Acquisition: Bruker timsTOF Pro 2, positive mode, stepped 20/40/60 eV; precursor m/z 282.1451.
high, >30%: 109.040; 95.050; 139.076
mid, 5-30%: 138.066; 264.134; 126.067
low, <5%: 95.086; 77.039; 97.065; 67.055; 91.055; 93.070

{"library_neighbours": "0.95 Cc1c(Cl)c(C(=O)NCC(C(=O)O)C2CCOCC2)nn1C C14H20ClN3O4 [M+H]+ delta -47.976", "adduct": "[M+H]+", "formula": "C13H19N3O4", "fragments": "139.076 C8H11O2+; 109.040 C5H5N2O+; 95.050 C6H7O+", "smiles": "Cn1ccc(C(=O)NCC(C(=O)O)C2CCOCC2)n1"}
